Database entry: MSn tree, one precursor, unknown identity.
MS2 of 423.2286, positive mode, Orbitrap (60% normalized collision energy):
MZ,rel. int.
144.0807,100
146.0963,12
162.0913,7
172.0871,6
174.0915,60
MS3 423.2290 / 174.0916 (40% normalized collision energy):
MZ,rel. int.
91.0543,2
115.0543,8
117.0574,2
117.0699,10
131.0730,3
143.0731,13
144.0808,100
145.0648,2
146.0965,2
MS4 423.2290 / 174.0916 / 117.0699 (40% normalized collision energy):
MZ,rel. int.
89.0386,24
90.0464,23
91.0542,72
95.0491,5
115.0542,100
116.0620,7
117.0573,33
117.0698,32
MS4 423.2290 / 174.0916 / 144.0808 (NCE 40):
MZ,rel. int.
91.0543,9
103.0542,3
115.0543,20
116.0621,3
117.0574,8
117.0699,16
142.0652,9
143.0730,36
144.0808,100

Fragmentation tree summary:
C25H31N2O4+, minus C14H19NO3 gives C11H12NO+, minus C2H3NO gives C9H9+
C25H31N2O4+, minus C14H19NO3 gives C11H12NO+, minus CH2O gives C10H10N+
- Selected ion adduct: [M+H]+
- Give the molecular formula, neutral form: C25H30N2O4
- Enter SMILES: CCOC1CCN(Cc2c(OC)cc(C)c3[nH]ccc23)C(c2ccc(C(=O)O)cc2)C1
- What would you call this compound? Iptacopan
